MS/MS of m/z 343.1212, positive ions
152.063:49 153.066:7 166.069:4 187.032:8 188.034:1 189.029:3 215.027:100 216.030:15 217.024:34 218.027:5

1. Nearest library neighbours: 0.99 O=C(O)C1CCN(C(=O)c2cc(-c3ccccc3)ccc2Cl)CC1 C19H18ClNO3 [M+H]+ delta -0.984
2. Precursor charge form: [M+H]+
3. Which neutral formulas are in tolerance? C19H19ClN2O2 (+1.2 ppm), C13H23FO7S (-2.7 ppm), C12H21F2N2O5P (-4.9 ppm), C10H12F2N10O2 (+7.7 ppm), C17H18ClF3N2 (+8.4 ppm); 74 CHNOPSFCl formulas within 10 ppm
4. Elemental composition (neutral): C19H19ClN2O2
5. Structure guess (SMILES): NC(=O)C1CCN(C(=O)c2cc(-c3ccccc3)ccc2Cl)CC1
6. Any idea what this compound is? 1-{4-chloro-[1,1'-biphenyl]-3-carbonyl}piperidine-4-carboxamide
7. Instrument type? Bruker timsTOF Pro 2
8. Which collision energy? 40 eV
9. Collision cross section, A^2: 182.1
